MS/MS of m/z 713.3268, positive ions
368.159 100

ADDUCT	[2M+Na]+
FORMULA	C18H23N3O4
FRAGMENTS	368.159 C18H23N3NaO4+
INSTRUMENT	Bruker timsTOF Pro 2
COLLISION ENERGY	stepped 20/40/60 eV
CCS	251.3
